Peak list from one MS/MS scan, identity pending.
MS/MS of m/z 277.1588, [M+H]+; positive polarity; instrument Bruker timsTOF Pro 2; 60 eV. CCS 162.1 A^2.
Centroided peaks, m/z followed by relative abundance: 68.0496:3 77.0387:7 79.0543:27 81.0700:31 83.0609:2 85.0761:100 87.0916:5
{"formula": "C12H24N2O3S", "smiles": "CCS(=O)(=O)N1CCN(C(=O)CCC(C)C)CC1", "name": "1-[4-(ethanesulfonyl)piperazin-1-yl]-4-methylpentan-1-one"}
